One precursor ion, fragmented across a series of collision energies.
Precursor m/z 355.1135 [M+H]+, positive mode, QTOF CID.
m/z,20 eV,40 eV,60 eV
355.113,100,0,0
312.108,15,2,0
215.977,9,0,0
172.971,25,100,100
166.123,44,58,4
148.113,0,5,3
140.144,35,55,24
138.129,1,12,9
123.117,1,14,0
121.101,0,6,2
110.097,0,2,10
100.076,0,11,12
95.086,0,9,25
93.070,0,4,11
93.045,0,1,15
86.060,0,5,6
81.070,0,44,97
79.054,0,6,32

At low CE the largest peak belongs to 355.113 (C15H24BrN4O+); by high CE, 172.971 (C5H6BrN2+) is largest.
Question: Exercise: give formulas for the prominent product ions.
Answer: 172.971 C5H6BrN2+; 166.123 C10H16NO+; 140.144 C9H18N+; 138.129 C9H16N+; 123.117 C9H15+; 100.076 C5H10NO+; 95.086 C7H11+; 93.070 C7H9+
Question: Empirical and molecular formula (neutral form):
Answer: C15H23BrN4O
Question: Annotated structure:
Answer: Cn1cc(Br)c(CNC(=O)N2CCC(C3CCCC3)C2)n1
